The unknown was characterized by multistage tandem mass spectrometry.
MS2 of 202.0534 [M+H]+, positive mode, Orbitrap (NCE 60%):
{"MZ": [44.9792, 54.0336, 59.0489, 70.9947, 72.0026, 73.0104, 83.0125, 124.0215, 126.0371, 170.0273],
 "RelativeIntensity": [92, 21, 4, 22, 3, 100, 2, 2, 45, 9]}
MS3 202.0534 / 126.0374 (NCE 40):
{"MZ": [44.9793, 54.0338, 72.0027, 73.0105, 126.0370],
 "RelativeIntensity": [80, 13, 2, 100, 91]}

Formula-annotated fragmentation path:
C8H12NO3S+, minus C2H4O3 gives C6H8NS+
formula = C8H11NO3S
name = 2-(1-methoxyethyl)-4-methyl-1,3-thiazole-5-carboxylic acid
smiles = COC(C)c1nc(C)c(C(=O)O)s1
